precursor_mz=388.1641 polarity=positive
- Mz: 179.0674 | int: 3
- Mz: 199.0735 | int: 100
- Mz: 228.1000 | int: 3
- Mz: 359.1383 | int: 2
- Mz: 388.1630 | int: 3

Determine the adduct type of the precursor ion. [M+H]+
Formulas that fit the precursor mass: C21H20F3N3O (+2.5 ppm), C18H21N5O5 (+6.6 ppm), C20H28ClF2NS (-8.0 ppm), C12H22N9O4P (+9.3 ppm); 94 CHNOPSFCl formulas within 10 ppm
Give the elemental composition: C21H20F3N3O
Main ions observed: 228.1000 C12H13F3N+; 199.0735 C11H10F3+
Groups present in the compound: secondary amine, benzene ring, trifluoromethyl
In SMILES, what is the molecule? FC(F)(F)c1cccc(C(NCc2nc(Cc3ccccc3)no2)C2CC2)c1
MS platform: Bruker timsTOF Pro 2
Energy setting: 20 eV
Collision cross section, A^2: 188.6
